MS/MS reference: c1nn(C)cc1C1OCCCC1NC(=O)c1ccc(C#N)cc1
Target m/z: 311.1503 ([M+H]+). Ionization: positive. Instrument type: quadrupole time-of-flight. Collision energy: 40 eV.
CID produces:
mz,intensity
82.065,39
83.049,39
83.060,94
95.061,999
102.034,259
109.077,227
121.077,67
123.056,56
130.030,726
135.092,30
137.072,349
165.103,619
